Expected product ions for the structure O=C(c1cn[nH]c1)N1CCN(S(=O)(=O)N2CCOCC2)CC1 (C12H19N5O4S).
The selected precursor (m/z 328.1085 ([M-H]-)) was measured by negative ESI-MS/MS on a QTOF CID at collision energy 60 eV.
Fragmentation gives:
63.9626 6
64.9707 5
66.0225 5
67.0302 7
77.9657 15
78.9736 19
83.0613 5
91.9811 7
92.0251 7
94.0177 47
122.0353 23
136.0516 34
148.0510 5
150.0672 40
165.0338 14
177.0785 100
